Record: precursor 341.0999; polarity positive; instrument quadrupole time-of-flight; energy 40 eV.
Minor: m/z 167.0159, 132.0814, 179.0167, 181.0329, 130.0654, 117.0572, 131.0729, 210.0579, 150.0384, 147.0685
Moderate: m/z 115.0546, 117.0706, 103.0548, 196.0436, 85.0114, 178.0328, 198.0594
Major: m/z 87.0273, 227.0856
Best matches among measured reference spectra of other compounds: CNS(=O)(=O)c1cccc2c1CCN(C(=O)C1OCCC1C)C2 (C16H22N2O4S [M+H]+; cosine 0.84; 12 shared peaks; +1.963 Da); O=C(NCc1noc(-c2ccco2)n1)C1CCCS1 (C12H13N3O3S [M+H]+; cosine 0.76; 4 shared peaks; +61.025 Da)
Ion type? [M+H]+
What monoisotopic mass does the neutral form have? 340.0915
Which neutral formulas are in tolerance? C15H20N2O3S2 (+3.2 ppm), C10H12F4N6O3 (+5.7 ppm), C8H20F3N4O3PS (-5.8 ppm), C17H21ClO3S (+7.7 ppm), C7H19ClF2N6O3S (+8.9 ppm); 92 CHNOPSFCl formulas within 10 ppm
Formula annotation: C15H20N2O3S2
Peak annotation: 227.0856 C10H15N2O2S+, 196.0436 C9H10NO2S+, 178.0328 C9H8NOS+, 117.0706 C9H9+, 115.0546 C9H7+, 103.0548 C8H7+, 87.0273 C4H7S+, 85.0114 C4H5S+
Molecular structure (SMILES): CNS(=O)(=O)c1cccc2c1CCN(C(=O)C1CCSC1)C2
